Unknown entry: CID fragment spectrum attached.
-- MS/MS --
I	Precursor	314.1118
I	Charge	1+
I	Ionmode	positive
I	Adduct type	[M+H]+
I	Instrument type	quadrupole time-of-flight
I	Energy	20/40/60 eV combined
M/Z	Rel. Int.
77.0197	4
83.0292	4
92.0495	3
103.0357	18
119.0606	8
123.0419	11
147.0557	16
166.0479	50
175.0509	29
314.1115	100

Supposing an [M+H]+ ion, M works out to 314.1118 - 1.0073 = 313.1045 Da.
formula_candidates=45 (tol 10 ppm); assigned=C14H14F3N3O2; error=+2.3 ppm; rdbe=8
Diagnostic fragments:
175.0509 C9H7N2O2+, loss of C5H8F3N
166.0479 C6H7F3NO+, loss of C8H8N2O
147.0557 C8H7N2O+, loss of C6H8F3NO
123.0419 C5H6F3+, loss of C9H9N3O2
103.0357 C5H5F2+, loss of C9H10FN3O2
Proposed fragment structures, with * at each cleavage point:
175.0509 *C(=O)c1ccc2[nH]c(=O)n(C)c2c1
166.0479 *C(=O)N1CCC(C(F)(F)F)C1
147.0557 *c1ccc2[nH]c(=O)n(C)c2c1
123.0419 *CCC(C*)C(F)(F)F
Annotation: Cn1c(=O)[nH]c2ccc(C(=O)N3CCC(C(F)(F)F)C3)cc21, C14H14F3N3O2
